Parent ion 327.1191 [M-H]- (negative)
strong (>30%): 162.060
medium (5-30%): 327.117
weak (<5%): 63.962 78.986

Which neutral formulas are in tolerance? C15H21FN2O3S (+2.1 ppm), C26H16 (+3.6 ppm), C16H14F2N6 (+4.8 ppm), C7H17F5N6O3 (-5.6 ppm), C8H18F2N8O2S (+6.8 ppm); 59 CHNOPSFCl formulas within 10 ppm
What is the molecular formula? C15H21FN2O3S
Functional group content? amide; sulfone; tertiary amine; benzene ring; aryl fluoride
Structure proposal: Cc1cc(CNC(=O)CC2CS(=O)(=O)CCN2C)ccc1F
Instrument: Bruker timsTOF Pro 2
Which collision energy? 20 eV
Collision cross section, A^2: 177.3
